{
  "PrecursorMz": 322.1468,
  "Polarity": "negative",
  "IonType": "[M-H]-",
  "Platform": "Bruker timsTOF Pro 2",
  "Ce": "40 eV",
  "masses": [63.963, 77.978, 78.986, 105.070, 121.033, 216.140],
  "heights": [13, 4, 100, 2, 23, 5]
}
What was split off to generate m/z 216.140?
C3H6O2S
So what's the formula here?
C17H25NO3S
What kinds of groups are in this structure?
amide; benzene ring
Connectivity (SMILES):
O=C(CS(=O)(=O)C(C)C)NC1(c2cccc(C)c2)CCCC1
